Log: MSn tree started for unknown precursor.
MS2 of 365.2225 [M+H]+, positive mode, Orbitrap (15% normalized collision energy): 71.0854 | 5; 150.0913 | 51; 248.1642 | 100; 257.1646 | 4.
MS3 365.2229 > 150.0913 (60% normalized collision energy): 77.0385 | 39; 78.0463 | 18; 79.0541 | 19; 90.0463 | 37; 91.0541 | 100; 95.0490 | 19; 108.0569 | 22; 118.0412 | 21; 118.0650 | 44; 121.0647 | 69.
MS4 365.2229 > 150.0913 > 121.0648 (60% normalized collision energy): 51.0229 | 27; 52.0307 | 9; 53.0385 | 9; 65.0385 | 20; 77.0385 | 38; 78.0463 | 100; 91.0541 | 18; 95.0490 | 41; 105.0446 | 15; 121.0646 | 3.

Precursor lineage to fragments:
C23H29N2O2+ -(C14H17NO)-> C9H12NO+ -(CH3N)-> C8H9O+
{"formula": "C23H28N2O2", "smiles": "CCC(CC)C(=O)NCC(c1ccc(OC)cc1)c1c[nH]c2ccccc12", "name": "2-ethyl-N-[2-(1H-indol-3-yl)-2-(4-methoxyphenyl)ethyl]butanamide"}
